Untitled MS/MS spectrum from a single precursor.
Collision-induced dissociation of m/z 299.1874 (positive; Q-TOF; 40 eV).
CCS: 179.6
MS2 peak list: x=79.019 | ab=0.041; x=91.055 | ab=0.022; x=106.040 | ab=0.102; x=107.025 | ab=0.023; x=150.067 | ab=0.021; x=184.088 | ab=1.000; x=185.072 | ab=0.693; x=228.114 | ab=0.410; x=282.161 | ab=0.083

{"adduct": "[M+H]+", "formula": "C17H22N4O", "smiles": "CC1(C)CN(C(=O)c2cc(Cc3ccccc3)n[nH]2)CCN1"}
